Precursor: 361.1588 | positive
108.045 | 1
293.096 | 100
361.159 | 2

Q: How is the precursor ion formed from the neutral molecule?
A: [M+H]+
Q: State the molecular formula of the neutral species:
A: C19H24N2O3S
Q: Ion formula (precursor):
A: C19H25N2O3S+
Q: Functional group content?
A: sulfonamide, benzene ring, pyridine
Q: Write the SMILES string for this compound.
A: c1cc(CNS(=O)(=O)CCc2ccccc2)cnc1OC1CCCC1
Q: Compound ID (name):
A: N-{[6-(cyclopentyloxy)pyridin-3-yl]methyl}-2-phenylethane-1-sulfonamide
Q: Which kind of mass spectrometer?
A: Bruker timsTOF Pro 2
Q: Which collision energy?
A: 20 eV
Q: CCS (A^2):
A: 191.2
